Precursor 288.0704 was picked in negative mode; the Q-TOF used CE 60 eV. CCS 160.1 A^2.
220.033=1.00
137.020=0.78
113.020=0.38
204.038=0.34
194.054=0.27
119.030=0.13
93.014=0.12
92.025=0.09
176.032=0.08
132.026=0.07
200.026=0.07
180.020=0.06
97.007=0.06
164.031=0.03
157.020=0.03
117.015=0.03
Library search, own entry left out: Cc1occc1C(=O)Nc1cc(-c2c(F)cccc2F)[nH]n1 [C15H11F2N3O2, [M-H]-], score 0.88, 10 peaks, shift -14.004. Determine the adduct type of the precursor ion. [M-H]-. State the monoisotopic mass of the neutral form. 289.0775. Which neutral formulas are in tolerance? C13H9F2N5O (+0.6 ppm), C10H16ClN5OS (+4.4 ppm), C10H15F4NO2S (+5.9 ppm), C8H18ClFN3O3P (+6.4 ppm), C11H15NO8 (-7.2 ppm); 38 CHNOPSFCl formulas within 10 ppm. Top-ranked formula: C13H9F2N5O. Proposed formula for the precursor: C13H8F2N5O-. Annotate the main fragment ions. 220.033 C10H4F2N3O-; 204.038 C10H4F2N3-; 113.020 C6H3F2-. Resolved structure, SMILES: Fc1cccc(-c2cc(NC(=O)c3cc[nH]n3)[nH]n2)c1F.
